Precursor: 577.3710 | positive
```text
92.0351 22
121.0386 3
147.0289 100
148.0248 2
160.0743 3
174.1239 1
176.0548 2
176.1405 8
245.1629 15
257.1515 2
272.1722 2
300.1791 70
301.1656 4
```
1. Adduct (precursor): [2M+Na]+
2. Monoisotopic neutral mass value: 277.1903
3. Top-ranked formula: C14H23N5O
4. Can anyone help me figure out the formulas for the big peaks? 300.1791 C14H23N5NaO+, 176.1405 C10H19NNa+, 147.0289 C4H4N4NaO+
5. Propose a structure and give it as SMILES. CC(C)C1N(C(=O)Nc2cn(C)nn2)CC12CCCC2
6. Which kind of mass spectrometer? Bruker timsTOF Pro 2
7. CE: 60 eV
8. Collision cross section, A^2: 253.6
